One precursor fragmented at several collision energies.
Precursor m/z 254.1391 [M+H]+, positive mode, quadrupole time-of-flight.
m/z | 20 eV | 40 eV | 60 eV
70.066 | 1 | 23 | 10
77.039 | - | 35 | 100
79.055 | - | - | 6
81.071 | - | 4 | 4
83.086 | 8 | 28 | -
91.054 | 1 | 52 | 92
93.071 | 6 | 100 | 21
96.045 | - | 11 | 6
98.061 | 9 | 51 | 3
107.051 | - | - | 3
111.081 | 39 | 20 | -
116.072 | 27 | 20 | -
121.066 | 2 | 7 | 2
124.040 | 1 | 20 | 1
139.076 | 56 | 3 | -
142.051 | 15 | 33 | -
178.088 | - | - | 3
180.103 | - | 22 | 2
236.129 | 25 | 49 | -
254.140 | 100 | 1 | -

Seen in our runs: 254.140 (C13H20NO4+) tops the low-energy scan, 77.039 (C6H5+) tops the high-energy scan.
formula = C13H19NO4
smiles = O=C(O)C1CCN(C(=O)C23CCCC2OCC3)C1
